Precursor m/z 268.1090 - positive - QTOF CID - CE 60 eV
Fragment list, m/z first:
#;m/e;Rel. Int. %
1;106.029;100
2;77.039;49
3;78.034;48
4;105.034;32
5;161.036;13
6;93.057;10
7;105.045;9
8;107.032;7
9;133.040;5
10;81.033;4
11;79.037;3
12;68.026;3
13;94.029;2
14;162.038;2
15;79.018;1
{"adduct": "[M+H]+", "formula": "C15H13N3O2", "smiles": "c1c(C(=O)N(C)c2ccccc2)n[nH]c1-c1ccco1", "name": "5-(furan-2-yl)-N-methyl-N-phenyl-1H-pyrazole-3-carboxamide"}
